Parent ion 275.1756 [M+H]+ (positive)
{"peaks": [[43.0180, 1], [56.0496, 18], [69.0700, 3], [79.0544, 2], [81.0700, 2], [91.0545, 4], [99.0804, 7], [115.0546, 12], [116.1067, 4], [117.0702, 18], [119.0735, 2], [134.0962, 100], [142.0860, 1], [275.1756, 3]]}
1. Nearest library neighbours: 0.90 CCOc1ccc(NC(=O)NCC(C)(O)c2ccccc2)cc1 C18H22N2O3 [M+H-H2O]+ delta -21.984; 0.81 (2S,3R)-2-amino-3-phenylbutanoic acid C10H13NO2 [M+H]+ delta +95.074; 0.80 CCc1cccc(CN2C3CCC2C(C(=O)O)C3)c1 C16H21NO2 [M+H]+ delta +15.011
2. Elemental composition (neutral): C16H22N2O2
3. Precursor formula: C16H23N2O2+
4. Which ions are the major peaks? 134.0962 C9H12N+; 117.0702 C9H9+; 56.0496 C3H6N+
5. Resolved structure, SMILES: O=C(NCC1CCOCC1)NC1(c2ccccc2)CC1
6. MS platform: Orbitrap ID-X
7. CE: stepped or merged NCE 15/20/60
